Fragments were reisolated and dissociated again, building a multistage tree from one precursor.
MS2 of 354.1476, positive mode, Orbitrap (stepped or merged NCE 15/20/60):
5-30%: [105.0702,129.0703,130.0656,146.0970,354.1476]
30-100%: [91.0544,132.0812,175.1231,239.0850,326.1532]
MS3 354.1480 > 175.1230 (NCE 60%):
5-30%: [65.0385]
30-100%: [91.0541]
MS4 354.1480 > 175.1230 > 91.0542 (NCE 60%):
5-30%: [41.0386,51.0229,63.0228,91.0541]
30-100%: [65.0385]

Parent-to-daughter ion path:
C16H24N3O4S+ -(C5H9NO4S)-> C11H15N2+ -(C4H8N2)-> C7H7+
Adduct	[M+H]+
Formula	C16H23N3O4S
Smiles	O=C1NCCCN(S(=O)(=O)N2CCOCC2)C1Cc1ccccc1
